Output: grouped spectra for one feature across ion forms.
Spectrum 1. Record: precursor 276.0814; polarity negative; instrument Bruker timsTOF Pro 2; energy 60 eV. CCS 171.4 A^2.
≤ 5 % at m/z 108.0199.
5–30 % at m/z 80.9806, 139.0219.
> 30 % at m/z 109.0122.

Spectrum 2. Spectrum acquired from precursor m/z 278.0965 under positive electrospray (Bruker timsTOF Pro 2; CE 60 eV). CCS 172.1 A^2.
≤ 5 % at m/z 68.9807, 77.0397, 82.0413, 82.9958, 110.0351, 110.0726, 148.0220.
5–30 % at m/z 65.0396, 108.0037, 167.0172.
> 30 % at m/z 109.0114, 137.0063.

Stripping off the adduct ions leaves 277.0887 from 276.0814 as [M-H]-; 277.0892 from 278.0965 as [M+H]+.
- Which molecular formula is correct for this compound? C13H15N3O2S
- Which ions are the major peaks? from the [M+H]+ precursor, 167.0172 C8H7O2S+, 137.0063 C7H5OS+, 109.0114 C6H5S+, 108.0037 C6H4S+
- Best-matching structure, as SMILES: CCn1cc(NC(=O)c2cc3c(s2)CCOC3)cn1
- Compound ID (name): N-(1-ethyl-1H-pyrazol-4-yl)-4H,6H,7H-thieno[3,2-c]pyran-2-carboxamide
